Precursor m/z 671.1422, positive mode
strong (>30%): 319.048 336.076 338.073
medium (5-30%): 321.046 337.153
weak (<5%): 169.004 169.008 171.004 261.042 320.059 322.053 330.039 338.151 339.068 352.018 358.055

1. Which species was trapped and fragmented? [2M+H]+
2. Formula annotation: C15H14ClN3O4
3. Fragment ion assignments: 319.048 C15H12ClN2O4+
4. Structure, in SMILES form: COc1cc(Cl)cc(C(=O)Nc2cnc(OC)c(C(N)=O)c2)c1
5. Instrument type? Bruker timsTOF Pro 2
6. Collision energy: stepped 20/40/60 eV
7. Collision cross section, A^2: 252.3
